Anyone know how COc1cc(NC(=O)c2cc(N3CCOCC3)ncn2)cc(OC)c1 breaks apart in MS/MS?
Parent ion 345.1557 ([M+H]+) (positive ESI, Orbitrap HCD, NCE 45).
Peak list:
95.049/3 <C6H7O+>; 122.036/10 <C7H6O2+>; 125.060/4 <C7H9O2+>; 137.071/100; 155.070/12;
166.098/3 <C8H12N3O+>; 180.066/4 <C9H10NO3+>; 327.145/19 <C17H19N4O3+>
